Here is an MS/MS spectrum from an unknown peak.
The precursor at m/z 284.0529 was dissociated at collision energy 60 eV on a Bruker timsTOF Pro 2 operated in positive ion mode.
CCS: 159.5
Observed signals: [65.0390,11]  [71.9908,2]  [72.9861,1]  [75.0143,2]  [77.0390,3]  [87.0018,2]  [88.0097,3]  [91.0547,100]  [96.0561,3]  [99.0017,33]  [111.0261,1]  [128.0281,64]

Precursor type [M+H]+; M(neutral) = 284.0529 - 1.0073 = 283.0456 Da.
formula_candidates=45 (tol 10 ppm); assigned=C11H13N3O2S2; error=+2.5 ppm; rdbe=7
Proposed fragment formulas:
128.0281 C4H6N3S+, loss of C7H8O2S
99.0017 C3H3N2S+, loss of C8H11NO2S
91.0547 C7H7+, loss of C4H7N3O2S2
Matched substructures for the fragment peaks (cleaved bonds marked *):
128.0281 *N(C)c1nnc(C)s1
99.0017 *c1nnc(C)s1
91.0547 *c1ccc(C)cc1
Best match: Cc1ccc(S(=O)(=O)N(C)c2nnc(C)s2)cc1 [C11H13N3O2S2]
